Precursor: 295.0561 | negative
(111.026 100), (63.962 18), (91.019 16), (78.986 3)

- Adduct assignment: [M-H]-
- Possible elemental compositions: C7H12F4N2O6 (+0.8 ppm), C13H13FN2O3S (+1.0 ppm), C10H18Cl2N4S (+1.5 ppm); 60 CHNOPSFCl formulas within 10 ppm
- Which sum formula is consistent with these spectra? C13H13FN2O3S
- The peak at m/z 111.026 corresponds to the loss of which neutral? C7H8N2O2S
- 2D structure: CS(=O)(=O)NCc1ccc(Oc2cccc(F)c2)nc1
- Instrument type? Bruker timsTOF Pro 2
- Which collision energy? 60 eV
- Collision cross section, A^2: 173.1
